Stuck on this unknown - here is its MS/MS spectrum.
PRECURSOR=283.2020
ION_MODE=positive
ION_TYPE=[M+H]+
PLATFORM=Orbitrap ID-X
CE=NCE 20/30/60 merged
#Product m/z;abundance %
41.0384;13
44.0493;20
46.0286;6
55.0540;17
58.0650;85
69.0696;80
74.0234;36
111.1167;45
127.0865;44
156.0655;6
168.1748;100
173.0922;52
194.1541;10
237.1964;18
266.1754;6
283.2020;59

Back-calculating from [M+H]+, 283.2020 - 1.0073 yields a neutral mass of 282.1947 Da.
5 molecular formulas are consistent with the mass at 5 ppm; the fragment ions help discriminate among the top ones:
C8H26N8OS -1.1 ppm, 50%
C15H26N2O3 +1.3 ppm, 100%
C13H28F2N2S +2.1 ppm, 79%
C12H27FN2O4 -2.7 ppm, 21%
In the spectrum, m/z 127.0865 is attributed to C6H11N2O+ from C15H26N2O3, which C13H28F2N2S cannot reproduce.
Fragment-based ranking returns C15H26N2O3; error = +1.3 ppm, RDBE = 4.
Here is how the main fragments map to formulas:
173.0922 C7H13N2O3+, loss of C8H14
168.1748 C11H22N+, loss of C4H5NO3
111.1167 C8H15+, loss of C7H12N2O3
69.0696 C5H9+, loss of C10H18N2O3
58.0650 C3H8N+, loss of C12H19NO3
Confirmed: C(C)C1CCC(N(C(=O)CC(N)C(=O)O)C2CC2)CC1 (C15H26N2O3).
